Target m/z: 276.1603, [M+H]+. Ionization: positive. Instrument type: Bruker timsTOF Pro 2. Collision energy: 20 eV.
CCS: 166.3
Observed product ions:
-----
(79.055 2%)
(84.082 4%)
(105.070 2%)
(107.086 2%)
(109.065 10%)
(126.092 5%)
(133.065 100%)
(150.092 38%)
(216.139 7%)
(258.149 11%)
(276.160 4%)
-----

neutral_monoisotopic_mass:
275.1521
Formula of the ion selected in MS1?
C16H22NO3+
Assign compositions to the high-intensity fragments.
258.149 C16H20NO2+; 216.139 C14H18NO+; 150.092 C9H12NO+; 133.065 C9H9O+; 126.092 C7H12NO+; 109.065 C7H9O+; 84.082 C5H10N+
Formula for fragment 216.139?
C14H18NO+
Parent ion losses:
H2O (water) to 258.149, C2H4O2 (acetic acid) to 216.139
Determine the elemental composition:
C16H21NO3
Anyone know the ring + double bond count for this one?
7
What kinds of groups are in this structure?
carboxylic acid; amide; benzene ring
Enter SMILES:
CCc1ccc(C(=O)NC2(CC(=O)O)CCCC2)cc1
Name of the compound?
2-[1-(4-ethylbenzamido)cyclopentyl]acetic acid
